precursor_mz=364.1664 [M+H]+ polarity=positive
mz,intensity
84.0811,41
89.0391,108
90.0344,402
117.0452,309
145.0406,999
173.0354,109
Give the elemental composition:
C21H21N3O3
Label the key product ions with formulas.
173.0354 C9H5N2O2+, 145.0406 C8H5N2O+, 117.0452 C7H5N2+, 90.0344 C6H4N+, 89.0391 C7H5+
What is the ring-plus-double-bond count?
13
Structure, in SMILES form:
Cc1ccc(OC2CCN(C(=O)c3n[nH]c4ccccc4c3=O)CC2)cc1
Which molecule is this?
3-[4-(4-methylphenoxy)piperidine-1-carbonyl]-1,4-dihydrocinnolin-4-one
Instrument:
Bruker timsTOF Pro 2
Collision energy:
60 eV
Collision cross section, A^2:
192.1
